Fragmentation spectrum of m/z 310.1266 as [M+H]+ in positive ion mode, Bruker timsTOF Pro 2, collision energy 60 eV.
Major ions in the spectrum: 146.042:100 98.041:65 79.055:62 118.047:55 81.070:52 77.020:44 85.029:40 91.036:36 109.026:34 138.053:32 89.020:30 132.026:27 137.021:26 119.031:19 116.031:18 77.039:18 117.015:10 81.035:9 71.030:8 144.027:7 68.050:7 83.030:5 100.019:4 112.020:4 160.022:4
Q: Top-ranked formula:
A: C13H18F3NO4
Q: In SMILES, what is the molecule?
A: O=C(CCC1CCCO1)N1CCC(C(=O)O)(C(F)(F)F)C1
